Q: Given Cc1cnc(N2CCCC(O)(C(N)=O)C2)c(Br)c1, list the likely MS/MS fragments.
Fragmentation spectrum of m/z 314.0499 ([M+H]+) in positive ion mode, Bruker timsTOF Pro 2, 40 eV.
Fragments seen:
```
(198.987, 100) = C7H8BrN2+
(213.003, 4) = C8H10BrN2+
(225.003, 19) = C9H10BrN2+
(251.019, 9) = C11H12BrN2+
(253.034, 9) = C11H14BrN2+
(269.030, 19) = C11H14BrN2O+
(279.013, 5) = C12H12BrN2O+
```
